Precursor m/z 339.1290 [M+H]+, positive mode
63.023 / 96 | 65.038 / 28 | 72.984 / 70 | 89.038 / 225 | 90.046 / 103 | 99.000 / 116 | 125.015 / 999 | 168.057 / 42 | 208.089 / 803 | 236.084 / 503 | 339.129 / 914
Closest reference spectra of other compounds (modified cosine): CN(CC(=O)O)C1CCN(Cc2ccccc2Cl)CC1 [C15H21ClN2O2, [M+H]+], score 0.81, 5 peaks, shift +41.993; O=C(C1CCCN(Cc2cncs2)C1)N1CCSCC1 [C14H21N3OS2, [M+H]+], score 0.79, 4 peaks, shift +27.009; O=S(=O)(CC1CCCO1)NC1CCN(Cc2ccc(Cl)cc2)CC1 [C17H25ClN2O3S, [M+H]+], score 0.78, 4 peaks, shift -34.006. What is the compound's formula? C17H23ClN2OS. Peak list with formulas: 236.084 C13H15ClNO+, 208.089 C12H15ClN+, 125.015 C7H6Cl+. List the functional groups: amide; tertiary amine; thioether; benzene ring; piperidine; aryl chloride. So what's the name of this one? 4-{1-[(2-chlorophenyl)methyl]piperidine-3-carbonyl}thiomorpholine. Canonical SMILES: O=C(C1CCCN(Cc2ccccc2Cl)C1)N1CCSCC1. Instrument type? Orbitrap ID-X, MSn scans merged into one pseudo-MS2. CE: stepped or merged NCE 20/40/45/60.
